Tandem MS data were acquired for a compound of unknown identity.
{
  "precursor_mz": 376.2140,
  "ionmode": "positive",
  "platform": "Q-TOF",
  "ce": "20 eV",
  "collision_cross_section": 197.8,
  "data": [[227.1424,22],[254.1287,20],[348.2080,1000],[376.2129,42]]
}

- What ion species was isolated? [M+H]+
- What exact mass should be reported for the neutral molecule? 375.2059
- Formula, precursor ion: C22H26N5O+
- Can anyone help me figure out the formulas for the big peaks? 348.2080 C22H26N3O+
- What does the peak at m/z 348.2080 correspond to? C22H26N3O+
- Which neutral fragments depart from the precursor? N2 (nitrogen) to 348.2080
- So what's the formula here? C22H25N5O
- Compute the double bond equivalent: 13
- Present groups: amide; benzene ring; imidazole; alkyne
- Structure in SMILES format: C#CCCC1(CCC(=O)Nc2cccc(-c3cn4c(n3)C(C)CCC4)c2)N=N1
